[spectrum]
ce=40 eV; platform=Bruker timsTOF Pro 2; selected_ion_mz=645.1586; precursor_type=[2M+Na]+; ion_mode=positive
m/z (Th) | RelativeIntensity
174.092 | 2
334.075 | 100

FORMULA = C12H14FN5O2S
GROUPS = amide, pyrrolidine, thiazole
SMILES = C(NC(=O)c1cscn1)C1CC(F)CN1c1nnc(C)o1
